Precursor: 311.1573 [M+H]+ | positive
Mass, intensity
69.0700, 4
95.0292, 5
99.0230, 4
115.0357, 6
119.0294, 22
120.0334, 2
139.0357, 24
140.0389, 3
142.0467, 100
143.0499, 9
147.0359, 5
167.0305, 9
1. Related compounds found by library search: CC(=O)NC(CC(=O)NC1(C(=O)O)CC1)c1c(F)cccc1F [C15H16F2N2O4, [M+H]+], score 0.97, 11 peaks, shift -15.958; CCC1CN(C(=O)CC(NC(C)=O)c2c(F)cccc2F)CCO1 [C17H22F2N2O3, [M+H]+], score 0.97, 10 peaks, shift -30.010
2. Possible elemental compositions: C11H18N8O3 (-0.5 ppm), C13H21F3N2O3 (-1.3 ppm), C16H20F2N2O2 (+2.4 ppm), C13H27ClN2O2S (+6.0 ppm); 27 CHNOPSFCl formulas within 10 ppm
3. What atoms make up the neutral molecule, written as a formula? C16H20F2N2O2
4. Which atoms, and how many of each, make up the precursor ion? C16H21F2N2O2+
5. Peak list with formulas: 167.0305 C9H5F2O+; 142.0467 C7H6F2N+; 139.0357 C8H5F2+; 119.0294 C8H4F+; 115.0357 C6H5F2+; 95.0292 C6H4F+; 69.0700 C5H9+
6. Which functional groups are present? amide, benzene ring, aryl fluoride
7. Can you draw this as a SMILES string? CC(=O)NC(CC(=O)NC1CCCC1)c1c(F)cccc1F
8. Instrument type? Bruker timsTOF Pro 2
9. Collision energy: 60 eV
10. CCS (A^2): 173.0
